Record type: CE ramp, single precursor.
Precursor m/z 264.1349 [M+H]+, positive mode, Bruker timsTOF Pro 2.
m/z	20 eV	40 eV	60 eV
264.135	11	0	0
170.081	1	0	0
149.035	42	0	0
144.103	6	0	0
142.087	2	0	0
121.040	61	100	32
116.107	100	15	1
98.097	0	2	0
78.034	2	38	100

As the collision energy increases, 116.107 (C6H14NO+) gives way to 78.034 (C5H4N+) as the dominant ion.
Q: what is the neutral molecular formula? C13H17N3O3. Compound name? 2-(2,2-dimethylmorpholin-4-yl)-2-oxo-N-(pyridin-2-yl)acetamide. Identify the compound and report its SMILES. CC1(C)CN(C(=O)C(=O)Nc2ccccn2)CCO1.
